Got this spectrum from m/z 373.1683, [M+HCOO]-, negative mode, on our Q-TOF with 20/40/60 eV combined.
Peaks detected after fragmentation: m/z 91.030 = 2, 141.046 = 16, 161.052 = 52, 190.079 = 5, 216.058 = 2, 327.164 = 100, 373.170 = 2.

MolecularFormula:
C18H21FN4O
In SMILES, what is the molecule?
O=C(NCc1ccc(-n2ccnc2)c(F)c1)NC(C1CC1)C1CC1
